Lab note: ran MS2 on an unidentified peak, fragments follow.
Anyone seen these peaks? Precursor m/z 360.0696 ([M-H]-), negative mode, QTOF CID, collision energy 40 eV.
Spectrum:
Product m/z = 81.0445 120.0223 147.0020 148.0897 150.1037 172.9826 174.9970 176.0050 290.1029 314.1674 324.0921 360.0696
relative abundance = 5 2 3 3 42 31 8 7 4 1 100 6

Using [M-H]-, the arithmetic 360.0696 + 1.0073 gives 361.0769 Da for M.
Of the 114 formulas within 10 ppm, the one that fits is C16H16ClN5OS (+1.3 ppm, RDBE 11).
Top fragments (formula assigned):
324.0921 C16H14N5OS-, loss of hydrogen chloride (ClH)
174.9970 C8H3N2OS-, loss of C8H12ClN3
150.1037 C8H12N3-, loss of C8H3ClN2OS
147.0020 C7H3N2S-, loss of C9H12ClN3O
81.0445 C4H5N2-, loss of C12H10ClN3OS
Candidate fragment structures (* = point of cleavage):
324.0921 *c1ccc(-c2n[nH]cc2C(=O)N2CCCC(c3ccn[nH]3)C2)s1
174.9970 *C(=O)c1c[nH]nc1-c1ccc(*)s1
150.1037 *N1CCCC(c2ccn[nH]2)C1
147.0020 *c1ccc(-c2n[nH]cc2*)s1
Spectrum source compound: O=C(c1c[nH]nc1-c1ccc(Cl)s1)N1CCCC(c2ccn[nH]2)C1, C16H16ClN5OS.
